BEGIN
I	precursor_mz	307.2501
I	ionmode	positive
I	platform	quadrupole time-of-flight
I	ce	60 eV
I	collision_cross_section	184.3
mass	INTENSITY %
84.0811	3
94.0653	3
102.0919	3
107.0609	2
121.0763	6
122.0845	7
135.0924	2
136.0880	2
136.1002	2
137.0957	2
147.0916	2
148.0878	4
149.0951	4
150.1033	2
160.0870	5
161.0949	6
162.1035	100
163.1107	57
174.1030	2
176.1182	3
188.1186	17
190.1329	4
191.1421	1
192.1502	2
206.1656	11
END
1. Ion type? [M+H]+
2. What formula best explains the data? C17H30N4O
3. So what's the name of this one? 3-{4-[4,6-dimethyl-5-(2-methylpropyl)pyrimidin-2-yl]piperazin-1-yl}propan-1-ol
4. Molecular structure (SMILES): N1(CCCO)CCN(c2nc(C)c(CC(C)C)c(C)n2)CC1
